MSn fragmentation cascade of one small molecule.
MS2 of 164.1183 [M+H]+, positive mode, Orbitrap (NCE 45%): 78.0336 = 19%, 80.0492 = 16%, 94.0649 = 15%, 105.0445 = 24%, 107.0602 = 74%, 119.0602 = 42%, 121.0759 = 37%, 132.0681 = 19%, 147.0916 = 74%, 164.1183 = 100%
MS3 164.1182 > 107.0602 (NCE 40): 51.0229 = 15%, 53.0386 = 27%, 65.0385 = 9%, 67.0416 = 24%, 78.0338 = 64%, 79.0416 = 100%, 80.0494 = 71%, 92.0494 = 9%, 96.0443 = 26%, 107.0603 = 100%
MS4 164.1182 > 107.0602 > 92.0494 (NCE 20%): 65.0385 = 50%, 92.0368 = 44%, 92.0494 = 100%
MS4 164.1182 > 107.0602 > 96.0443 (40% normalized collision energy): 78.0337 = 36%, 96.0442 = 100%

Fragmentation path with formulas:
C9H14N3+ -(C3H7N)-> C6H7N2+ -(HN)-> C6H6N+
1. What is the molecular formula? C9H13N3
2. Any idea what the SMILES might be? C1(N)CCN(c2cccnc2)C1
